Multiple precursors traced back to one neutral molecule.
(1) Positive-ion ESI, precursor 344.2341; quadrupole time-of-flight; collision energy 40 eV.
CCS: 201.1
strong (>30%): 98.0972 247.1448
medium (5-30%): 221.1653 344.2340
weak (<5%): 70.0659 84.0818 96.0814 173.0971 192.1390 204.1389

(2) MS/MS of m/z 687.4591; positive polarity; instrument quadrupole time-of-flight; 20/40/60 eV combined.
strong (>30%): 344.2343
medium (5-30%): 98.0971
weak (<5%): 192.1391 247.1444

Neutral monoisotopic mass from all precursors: 343.2268 from 344.2341 as [M+H]+, 343.2259 from 687.4591 as [2M+H]+.
1. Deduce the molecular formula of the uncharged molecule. C20H29N3O2
2. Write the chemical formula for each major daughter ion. from the [2M+H]+ precursor, 344.2343 C20H30N3O2+; 192.1391 C12H18NO+; 98.0971 C6H12N+
3. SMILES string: C#CC(NC(=O)NCc1ccc(OC2CCN(C)CC2)cc1)C(C)C
